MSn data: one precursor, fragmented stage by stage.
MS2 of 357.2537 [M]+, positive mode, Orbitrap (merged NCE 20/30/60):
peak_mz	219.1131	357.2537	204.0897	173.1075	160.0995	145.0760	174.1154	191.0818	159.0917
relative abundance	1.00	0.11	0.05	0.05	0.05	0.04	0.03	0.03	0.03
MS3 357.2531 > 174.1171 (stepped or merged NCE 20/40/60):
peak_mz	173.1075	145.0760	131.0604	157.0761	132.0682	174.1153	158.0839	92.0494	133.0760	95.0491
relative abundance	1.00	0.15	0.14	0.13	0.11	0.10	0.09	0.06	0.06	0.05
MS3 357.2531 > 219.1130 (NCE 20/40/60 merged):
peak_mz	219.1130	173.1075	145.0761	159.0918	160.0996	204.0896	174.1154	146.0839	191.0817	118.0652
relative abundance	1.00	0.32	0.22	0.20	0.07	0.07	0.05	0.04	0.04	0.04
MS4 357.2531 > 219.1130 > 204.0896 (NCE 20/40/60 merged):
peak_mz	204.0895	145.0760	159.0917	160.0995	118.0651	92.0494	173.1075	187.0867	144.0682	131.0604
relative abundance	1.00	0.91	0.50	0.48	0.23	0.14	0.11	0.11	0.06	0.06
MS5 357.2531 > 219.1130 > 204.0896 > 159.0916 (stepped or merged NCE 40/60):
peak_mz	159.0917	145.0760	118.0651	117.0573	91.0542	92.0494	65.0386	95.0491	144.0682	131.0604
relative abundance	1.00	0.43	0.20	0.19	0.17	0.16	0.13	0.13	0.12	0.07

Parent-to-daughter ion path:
C22H33N2O2+ -(C10H18)-> C12H15N2O2+ -(CH3)-> C11H12N2O2+ -(CHO2)-> C10H11N2+
- Give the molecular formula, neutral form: C22H33N2O2+
- Annotated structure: CCc1n(CC(=O)OC2CC(C)CCC2C(C)C)c2ccccc2[n+]1C
